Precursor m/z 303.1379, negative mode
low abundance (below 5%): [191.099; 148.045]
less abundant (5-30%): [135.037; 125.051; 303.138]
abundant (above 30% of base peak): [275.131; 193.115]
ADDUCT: [M-H]-
FORMULA: C14H17FN6O
PRECURSOR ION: C14H16FN6O-
FRAGMENTS: 193.115 C11H14FN2-; 135.037 C7H4FN2-; 125.051 C6H6FN2-
GROUPS: amide, aniline nitrogen, benzene ring, piperidine, aryl fluoride
SMILES: O=C(Cn1cnnn1)Nc1cc(F)ccc1N1CCCCC1
NAME: N-[5-fluoro-2-(piperidin-1-yl)phenyl]-2-(1H-1,2,3,4-tetrazol-1-yl)acetamide
INSTRUMENT: Bruker timsTOF Pro 2
COLLISION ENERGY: 20/40/60 eV combined
